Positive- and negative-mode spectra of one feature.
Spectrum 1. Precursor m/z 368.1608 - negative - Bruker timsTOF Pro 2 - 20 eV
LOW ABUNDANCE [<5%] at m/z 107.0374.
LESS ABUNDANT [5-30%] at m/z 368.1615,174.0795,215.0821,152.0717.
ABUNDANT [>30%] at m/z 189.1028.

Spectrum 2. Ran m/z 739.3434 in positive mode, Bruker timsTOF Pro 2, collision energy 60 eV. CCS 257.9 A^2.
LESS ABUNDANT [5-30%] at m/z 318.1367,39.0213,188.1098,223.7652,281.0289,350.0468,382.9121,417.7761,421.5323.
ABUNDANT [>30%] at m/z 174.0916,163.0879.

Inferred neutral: 369.1681 from 368.1608 as [M-H]-; 369.1681 from 739.3434 as [2M+H]+
1. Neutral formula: C20H23N3O4
2. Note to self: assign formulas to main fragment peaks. from the [M-H]- precursor, 215.0821 C12H11N2O2-, 189.1028 C11H13N2O-, 152.0717 C8H10NO2-
3. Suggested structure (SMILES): COCOc1ccc(NC(=O)NCCc2c[nH]c3ccc(OC)cc23)cc1
